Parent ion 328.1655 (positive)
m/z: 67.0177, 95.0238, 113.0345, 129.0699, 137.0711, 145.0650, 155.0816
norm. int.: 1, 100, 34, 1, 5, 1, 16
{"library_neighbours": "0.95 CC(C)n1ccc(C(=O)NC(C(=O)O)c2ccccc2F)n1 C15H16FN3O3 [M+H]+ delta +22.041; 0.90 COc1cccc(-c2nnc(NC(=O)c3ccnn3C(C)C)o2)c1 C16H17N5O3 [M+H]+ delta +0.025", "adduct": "[M+H]+", "formula": "C18H21N3O3", "precursor_ion": "C18H22N3O3+", "smiles": "n1(C(C)C)ccc(C(=O)N2CC(C(=O)O)C(c3ccccc3)C2)n1", "instrument": "Orbitrap ID-X", "collision_energy": "NCE 60%"}
